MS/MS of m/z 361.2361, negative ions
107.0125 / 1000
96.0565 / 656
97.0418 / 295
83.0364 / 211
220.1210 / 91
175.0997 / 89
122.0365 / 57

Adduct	[M-H]-
Candidate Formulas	C18H30N6O2 (+1.0 ppm), C15H31FN6O3 (-2.2 ppm), C13H30F4N6O (+4.6 ppm), C20H39ClOS (+6.5 ppm); 23 CHNOPSFCl formulas within 10 ppm
Formula	C18H30N6O2
Fragments	220.1210 C10H14N5O-; 97.0418 C4H5N2O-; 96.0565 C4H6N3-
Smiles	c1cc(NC(=O)N2CCN(CC(=O)N3CC(C)CC(C)C3)CC2)n(C)n1
Instrument	Bruker timsTOF Pro 2
Collision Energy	60 eV
Ccs	198.2
